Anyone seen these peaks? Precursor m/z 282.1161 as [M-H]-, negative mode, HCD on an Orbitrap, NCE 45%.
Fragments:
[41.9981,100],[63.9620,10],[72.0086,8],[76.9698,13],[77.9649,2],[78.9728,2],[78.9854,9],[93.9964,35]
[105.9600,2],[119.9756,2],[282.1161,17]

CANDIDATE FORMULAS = C9H22ClN5OS (+0.1 ppm), C8H22N5O2PS (+0.7 ppm), C14H21NO3S (-3.0 ppm), C12H15F2N5O (-3.9 ppm), C14H18FNO4 (+4.9 ppm); 9 CHNOPSFCl formulas within 5 ppm
FORMULA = C14H21NO3S
CLASS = Monoterpenoids
SMILES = CC(C)Cc1ccc(C(C)C(=O)NS(C)(=O)=O)cc1
NAME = reparixin
